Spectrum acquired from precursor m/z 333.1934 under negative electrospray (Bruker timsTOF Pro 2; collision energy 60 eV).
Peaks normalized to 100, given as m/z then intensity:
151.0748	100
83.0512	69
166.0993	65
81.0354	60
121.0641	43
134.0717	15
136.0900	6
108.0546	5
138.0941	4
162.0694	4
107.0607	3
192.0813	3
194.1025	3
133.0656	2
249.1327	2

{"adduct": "[M-H]-", "candidate_formulas": "C17H26N4O3 (+0.6 ppm), C17H26F4N2 (-7.6 ppm), C13H22N10O (+8.6 ppm); 20 CHNOPSFCl formulas within 10 ppm", "formula": "C17H26N4O3", "precursor_ion": "C17H25N4O3-", "rdbe": "7", "smiles": "Cn1nc(C2CCCO2)cc1NC(=O)N1CCOC2(CCCC2)C1"}
